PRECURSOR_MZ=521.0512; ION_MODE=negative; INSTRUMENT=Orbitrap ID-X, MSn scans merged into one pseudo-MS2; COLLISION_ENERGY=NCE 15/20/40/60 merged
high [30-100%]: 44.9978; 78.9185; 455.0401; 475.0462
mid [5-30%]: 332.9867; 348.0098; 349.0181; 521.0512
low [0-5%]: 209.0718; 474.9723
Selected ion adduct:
[M+HCOO]-
Anyone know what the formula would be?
C22H19BrF2N2O3
Exercise: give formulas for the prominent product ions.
475.0462 C22H18BrF2N2O3-; 455.0401 C22H17BrFN2O3-; 349.0181 C15H14BrN2O3-; 332.9867 C14H10BrN2O3-; 78.9185 Br-
Which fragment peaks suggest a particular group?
78.9185 = bromide
Structural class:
Benzene and substituted derivatives / Benzoic acids and derivatives
Which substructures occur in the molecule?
amide; benzene ring; pyridine; aryl fluoride; aryl bromide
Proposed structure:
CNC(=O)c1ccc(C)c(-n2c(C)cc(OCc3ccc(F)cc3F)c(Br)c2=O)c1
